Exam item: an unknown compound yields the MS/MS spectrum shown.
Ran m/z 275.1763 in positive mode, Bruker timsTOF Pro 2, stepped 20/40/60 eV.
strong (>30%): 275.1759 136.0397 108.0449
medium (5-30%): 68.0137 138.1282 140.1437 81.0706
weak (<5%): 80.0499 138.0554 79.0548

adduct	[M+H]+
formula	C16H22N2O2
smiles	O=C(c1conc1C1CC1)N1CCCC2(CCCC2)C1
